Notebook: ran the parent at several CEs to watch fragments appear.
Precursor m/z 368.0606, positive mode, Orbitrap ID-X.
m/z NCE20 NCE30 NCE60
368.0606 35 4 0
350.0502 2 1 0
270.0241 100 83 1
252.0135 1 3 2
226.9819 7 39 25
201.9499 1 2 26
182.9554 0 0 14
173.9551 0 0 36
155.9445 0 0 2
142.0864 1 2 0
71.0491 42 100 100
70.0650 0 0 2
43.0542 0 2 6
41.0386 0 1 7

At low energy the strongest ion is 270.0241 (C10H13BrN3O+), but at high energy 71.0491 (C4H7O+) outgrows it.
Q: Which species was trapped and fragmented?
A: [M+H]+
Q: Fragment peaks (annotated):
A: 270.0241 C10H13BrN3O+, 226.9819 C8H8BrN2O+, 182.9554 C6H4BrN2+, 71.0491 C4H7O+
Q: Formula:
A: C15H18BrN3O3
Q: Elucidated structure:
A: O=C(c1ccc(Br)cn1)N1CCN(C(=O)C2CCCO2)CC1
